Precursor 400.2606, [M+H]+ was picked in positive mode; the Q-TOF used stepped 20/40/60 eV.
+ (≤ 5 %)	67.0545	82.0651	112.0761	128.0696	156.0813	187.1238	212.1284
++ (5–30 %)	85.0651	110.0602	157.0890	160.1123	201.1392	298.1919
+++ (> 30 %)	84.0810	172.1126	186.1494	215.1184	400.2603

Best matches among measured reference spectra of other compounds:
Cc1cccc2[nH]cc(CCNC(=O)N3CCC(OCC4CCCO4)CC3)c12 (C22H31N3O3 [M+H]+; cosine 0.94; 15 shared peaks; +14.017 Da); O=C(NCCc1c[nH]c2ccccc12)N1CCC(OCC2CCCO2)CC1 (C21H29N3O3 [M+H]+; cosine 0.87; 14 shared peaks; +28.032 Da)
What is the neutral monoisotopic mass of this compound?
399.2522
Formula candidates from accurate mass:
C17H39Cl2N5O (+0.4 ppm), C13H34FN9O2S (-1.7 ppm), C23H33N3O3 (+2.8 ppm), C18H31F2N7O (-6.2 ppm); 44 CHNOPSFCl formulas within 10 ppm
Assigned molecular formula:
C23H33N3O3
Major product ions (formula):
186.1494 C10H20NO2+; 172.1126 C12H14N+; 84.0810 C5H10N+
What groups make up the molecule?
urea, benzene ring, indole, piperidine
Q: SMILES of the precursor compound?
Cc1ccc2c(CCNC(=O)N3CCC(OCC4CCCO4)CC3)cn(C)c2c1
